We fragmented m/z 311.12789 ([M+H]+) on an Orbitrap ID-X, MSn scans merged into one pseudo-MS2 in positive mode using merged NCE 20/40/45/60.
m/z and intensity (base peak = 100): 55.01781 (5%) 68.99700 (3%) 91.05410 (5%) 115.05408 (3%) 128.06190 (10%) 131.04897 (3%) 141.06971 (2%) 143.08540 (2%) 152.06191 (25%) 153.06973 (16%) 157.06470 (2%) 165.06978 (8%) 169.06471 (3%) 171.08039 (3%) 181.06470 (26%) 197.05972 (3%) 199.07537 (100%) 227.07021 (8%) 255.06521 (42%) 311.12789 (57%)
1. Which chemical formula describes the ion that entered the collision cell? C19H19O4+
2. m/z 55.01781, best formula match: C3H3O+
3. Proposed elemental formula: C19H18O4
4. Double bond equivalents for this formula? 11
5. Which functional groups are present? phenol, benzene ring
6. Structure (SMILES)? c1c(O)ccc2cc(-c3ccc(OCCCC)cc3)c(=O)oc12
7. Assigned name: 3-(4-butoxyphenyl)-7-hydroxychromen-2-one
